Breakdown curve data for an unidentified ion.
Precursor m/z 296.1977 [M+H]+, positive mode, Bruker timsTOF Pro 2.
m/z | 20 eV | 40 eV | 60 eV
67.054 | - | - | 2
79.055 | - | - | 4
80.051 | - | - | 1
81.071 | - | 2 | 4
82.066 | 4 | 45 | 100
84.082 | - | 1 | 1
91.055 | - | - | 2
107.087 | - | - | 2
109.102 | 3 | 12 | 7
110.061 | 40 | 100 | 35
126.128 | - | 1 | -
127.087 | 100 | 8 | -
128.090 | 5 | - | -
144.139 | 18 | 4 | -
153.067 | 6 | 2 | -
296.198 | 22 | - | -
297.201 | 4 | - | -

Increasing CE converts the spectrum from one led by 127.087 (C6H11N2O+) to one led by 82.066 (C5H8N+).
Fragments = 144.139 C8H18NO+, 127.087 C6H11N2O+, 110.061 C6H8NO+, 109.102 C8H13+, 82.066 C5H8N+
Formula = C15H25N3O3
Smiles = CCc1nc(CNC(=O)NCC2CCCC(C)(C)O2)co1
Name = 1-[(6,6-dimethyloxan-2-yl)methyl]-3-[(2-ethyl-1,3-oxazol-4-yl)methyl]urea
